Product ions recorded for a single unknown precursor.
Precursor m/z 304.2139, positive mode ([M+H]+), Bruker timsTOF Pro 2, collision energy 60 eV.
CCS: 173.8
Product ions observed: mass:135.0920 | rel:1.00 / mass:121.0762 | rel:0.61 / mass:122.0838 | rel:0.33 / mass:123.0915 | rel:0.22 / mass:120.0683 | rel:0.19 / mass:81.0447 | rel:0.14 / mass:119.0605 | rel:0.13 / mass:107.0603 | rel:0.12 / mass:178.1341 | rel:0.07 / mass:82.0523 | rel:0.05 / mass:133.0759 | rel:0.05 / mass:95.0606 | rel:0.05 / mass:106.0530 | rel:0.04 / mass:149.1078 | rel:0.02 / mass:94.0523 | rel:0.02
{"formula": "C16H25N5O", "rdbe": "7", "name": "[1-(3-butyl-1,2,4-oxadiazol-5-yl)ethyl]({5H,6H,7H,8H-imidazo[1,2-a]pyridin-8-yl}methyl)amine", "smiles": "C1CC(CNC(C)c2nc(CCCC)no2)c2nccn2C1"}
